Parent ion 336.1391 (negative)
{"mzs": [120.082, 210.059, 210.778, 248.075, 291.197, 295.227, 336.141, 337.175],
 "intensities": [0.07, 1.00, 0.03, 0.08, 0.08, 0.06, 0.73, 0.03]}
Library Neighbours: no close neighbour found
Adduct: [M-H]-
Candidate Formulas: C24H19NO (-0.9 ppm), C16H23N3O3S (+1.1 ppm), C11H18F3N7O2 (-3.1 ppm), C11H24ClN7OS (+3.6 ppm); 46 CHNOPSFCl formulas within 10 ppm
Formula: C16H23N3O3S
Rdbe: 7
Smiles: Cc1ccc(S(=O)(=O)NC(C)c2nc(C(C)(C)C)no2)cc1C
Instrument: Bruker timsTOF Pro 2
Collision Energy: stepped 20/40/60 eV
Ccs: 191.4
